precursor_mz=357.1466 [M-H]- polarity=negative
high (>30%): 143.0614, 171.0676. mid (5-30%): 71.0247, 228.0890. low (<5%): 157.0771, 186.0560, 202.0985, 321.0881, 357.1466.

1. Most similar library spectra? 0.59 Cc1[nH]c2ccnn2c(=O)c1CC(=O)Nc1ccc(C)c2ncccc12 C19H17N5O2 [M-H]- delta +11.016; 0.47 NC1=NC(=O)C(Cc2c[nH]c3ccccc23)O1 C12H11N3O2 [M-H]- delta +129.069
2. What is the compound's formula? C20H18N6O
3. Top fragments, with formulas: 228.0890 C11H10N5O-; 171.0676 C9H7N4-; 71.0247 C2H3N2O-
4. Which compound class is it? Tryptamines and derivatives
5. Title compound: Rhosin
6. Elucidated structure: NC(Cc1c[nH]c2ccccc12)C(=O)NN=Cc1ccc2nccnc2c1
7. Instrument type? Orbitrap ID-X
8. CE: NCE 30%
